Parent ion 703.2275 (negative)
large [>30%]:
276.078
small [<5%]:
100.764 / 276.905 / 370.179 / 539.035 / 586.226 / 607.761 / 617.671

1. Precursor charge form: [2M-H]-
2. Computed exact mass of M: 352.1172
3. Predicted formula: C18H16N4O4
4. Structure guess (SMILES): O=C(O)CNC(=O)Cc1ccc(NC(=O)c2n[nH]c3ccccc23)cc1
5. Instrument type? Bruker timsTOF Pro 2
6. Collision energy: 20/40/60 eV combined
7. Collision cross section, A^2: 228.8
